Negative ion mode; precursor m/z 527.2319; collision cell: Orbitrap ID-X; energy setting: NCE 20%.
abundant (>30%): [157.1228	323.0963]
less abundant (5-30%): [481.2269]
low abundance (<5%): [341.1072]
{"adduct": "[M+HCOO]-", "neutral_mass": "482.2363", "formula": "C21H38O12", "fragments": "481.2269 C21H37O12-; 341.1072 C12H21O11-; 323.0963 C12H19O10-; 157.1228 C9H17O2-", "diagnostic_ions": "157.1228 = fatty acyl carboxylate 9:0", "class": "Lipids and lipid-like molecules > Saccharolipids", "smiles": "CC(C)CCCCCC(=O)OCC1OC(OC2OC(CO)C(O)C(O)C2O)C(O)C(O)C1O"}
